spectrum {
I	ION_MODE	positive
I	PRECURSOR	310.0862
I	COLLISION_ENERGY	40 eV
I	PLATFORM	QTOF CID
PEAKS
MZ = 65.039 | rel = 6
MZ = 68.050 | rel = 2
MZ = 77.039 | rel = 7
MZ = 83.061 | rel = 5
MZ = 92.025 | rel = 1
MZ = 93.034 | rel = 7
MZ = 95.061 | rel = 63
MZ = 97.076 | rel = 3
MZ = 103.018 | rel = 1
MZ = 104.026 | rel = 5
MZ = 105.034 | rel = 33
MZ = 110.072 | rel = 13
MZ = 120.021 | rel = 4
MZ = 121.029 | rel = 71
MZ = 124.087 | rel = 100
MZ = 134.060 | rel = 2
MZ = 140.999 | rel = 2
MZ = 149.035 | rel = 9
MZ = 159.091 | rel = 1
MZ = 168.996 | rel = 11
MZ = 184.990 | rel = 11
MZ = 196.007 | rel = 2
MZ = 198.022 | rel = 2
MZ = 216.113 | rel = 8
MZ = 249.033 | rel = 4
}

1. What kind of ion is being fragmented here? [M+H]+
2. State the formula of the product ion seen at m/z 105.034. C7H5O+
3. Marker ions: 105.034 = benzoyl; 77.039 = phenyl
4. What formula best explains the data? C13H15N3O4S
5. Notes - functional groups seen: carboxylic acid, sulfonamide, benzene ring, pyrazole
6. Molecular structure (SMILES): CN(Cc1cnn(C)c1)S(=O)(=O)c1cccc(C(=O)O)c1
